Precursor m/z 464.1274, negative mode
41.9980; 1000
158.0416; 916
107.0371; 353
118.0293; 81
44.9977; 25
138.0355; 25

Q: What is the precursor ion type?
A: [M+HCOO]-
Q: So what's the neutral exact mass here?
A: 419.1293
Q: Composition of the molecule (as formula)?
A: C20H19F2N3O5
Q: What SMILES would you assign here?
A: O=C(Nc1ccc(OC(F)F)cc1)NC1CC(=O)N(c2ccc3c(c2)OCCO3)C1
Q: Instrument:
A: Orbitrap ID-X
Q: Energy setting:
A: 60% (normalized)
